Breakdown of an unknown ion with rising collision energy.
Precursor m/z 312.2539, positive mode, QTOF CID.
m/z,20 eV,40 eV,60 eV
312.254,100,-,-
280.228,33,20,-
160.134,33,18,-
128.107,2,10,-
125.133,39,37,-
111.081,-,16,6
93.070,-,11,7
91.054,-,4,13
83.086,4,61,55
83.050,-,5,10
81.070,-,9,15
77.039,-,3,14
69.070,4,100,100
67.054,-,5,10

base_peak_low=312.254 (C18H34NO3+); base_peak_high=69.070 (C5H9+)
1. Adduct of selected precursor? [M+H]+
2. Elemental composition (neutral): C18H33NO3
3. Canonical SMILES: C1C(C)CC(C(=O)NC(COC)C2CCOCC2)CC1(C)C
